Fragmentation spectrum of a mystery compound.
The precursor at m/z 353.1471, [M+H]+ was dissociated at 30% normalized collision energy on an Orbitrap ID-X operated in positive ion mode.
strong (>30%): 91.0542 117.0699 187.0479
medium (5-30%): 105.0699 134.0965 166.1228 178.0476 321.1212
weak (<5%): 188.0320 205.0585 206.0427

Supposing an [M+H]+ ion, M works out to 353.1471 - 1.0073 = 352.1398 Da.
Of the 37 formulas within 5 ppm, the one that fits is C18H19F3N2O2 (-0.1 ppm, RDBE 9).
Subformula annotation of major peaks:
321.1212 C17H16F3N2O+, loss of methanol (CH4O)
187.0479 C8H6F3N2+, loss of C10H14O2
166.1228 C10H16NO+, loss of C8H4F3NO
134.0965 C9H12N+, loss of C9H8F3NO2
117.0699 C9H9+, loss of C9H11F3N2O2
105.0699 C8H9+, loss of C10H11F3N2O2
91.0542 C7H7+, loss of C11H13F3N2O2; benzyl/tropylium
Parts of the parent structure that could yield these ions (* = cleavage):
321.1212 *CC(Cc1ccccc1)NC(=O)Cc1cccc(C(F)(F)F)n1
166.1228 *NC(COC)Cc1ccccc1
134.0965 *CC(Cc1ccccc1)N*
117.0699 *CC(*)Cc1ccccc1
ID: COCC(Cc1ccccc1)NC(=O)Cc1cccc(C(F)(F)F)n1  FORMULA: C18H19F3N2O2
